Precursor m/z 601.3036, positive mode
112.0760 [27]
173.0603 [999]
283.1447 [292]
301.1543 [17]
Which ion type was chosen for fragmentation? [2M+H]+
What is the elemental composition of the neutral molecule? C17H20N2O3
Write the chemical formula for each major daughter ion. 283.1447 C17H19N2O2+, 173.0603 C11H9O2+
Annotated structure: Cc1cc2occ(C(=O)NCC3CCCC(=O)N3)c2cc1C
Instrument: Bruker timsTOF Pro 2
Energy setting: 60 eV
Collision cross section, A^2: 235.9
